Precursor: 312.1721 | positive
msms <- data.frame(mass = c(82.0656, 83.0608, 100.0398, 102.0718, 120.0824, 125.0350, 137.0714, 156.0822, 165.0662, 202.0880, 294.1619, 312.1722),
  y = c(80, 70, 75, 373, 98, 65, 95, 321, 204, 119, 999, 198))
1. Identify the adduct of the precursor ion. [M+H]+
2. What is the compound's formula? C15H22FN3O3
3. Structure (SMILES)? n1c(C2CCCC2)noc1CCC(=O)N1CC(F)CC1CO
4. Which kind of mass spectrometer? Bruker timsTOF Pro 2
5. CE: stepped 20/40/60 eV
6. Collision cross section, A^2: 175.6
